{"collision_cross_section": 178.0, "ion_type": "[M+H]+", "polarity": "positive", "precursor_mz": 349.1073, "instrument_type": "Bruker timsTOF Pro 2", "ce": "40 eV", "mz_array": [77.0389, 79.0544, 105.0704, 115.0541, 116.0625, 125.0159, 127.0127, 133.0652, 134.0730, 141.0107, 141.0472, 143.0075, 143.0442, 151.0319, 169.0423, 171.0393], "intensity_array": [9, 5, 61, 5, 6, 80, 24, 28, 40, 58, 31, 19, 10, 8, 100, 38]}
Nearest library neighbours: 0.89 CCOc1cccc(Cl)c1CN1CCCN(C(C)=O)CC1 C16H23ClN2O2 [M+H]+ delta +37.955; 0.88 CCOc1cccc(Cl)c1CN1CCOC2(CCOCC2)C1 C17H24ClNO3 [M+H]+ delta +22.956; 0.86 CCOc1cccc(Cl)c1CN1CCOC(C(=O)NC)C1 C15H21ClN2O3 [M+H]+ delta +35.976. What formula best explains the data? C16H17ClN4O3. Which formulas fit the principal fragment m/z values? 169.0423 C9H10ClO+; 141.0472 C8H10Cl+; 141.0107 C7H6ClO+; 125.0159 C7H6Cl+; 105.0704 C8H9+. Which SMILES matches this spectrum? CCOc1cccc(Cl)c1Cn1cnc2c1c(=O)n(C)c(=O)n2C.
